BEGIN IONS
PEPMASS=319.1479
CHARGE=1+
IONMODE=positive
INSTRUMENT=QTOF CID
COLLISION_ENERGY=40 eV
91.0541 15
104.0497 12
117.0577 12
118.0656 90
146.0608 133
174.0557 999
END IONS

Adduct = [M+H]+
Precursor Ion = C17H23N2O2S+
Fragments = 174.0557 C10H8NO2+; 146.0608 C9H8NO+; 118.0656 C8H8N+
Formula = C17H22N2O2S
Rdbe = 8
Groups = amide, lactam, thioether, benzene ring
Smiles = O=C(c1ccc2c(c1)CCC(=O)N2)N1CCSC(C(C)C)C1
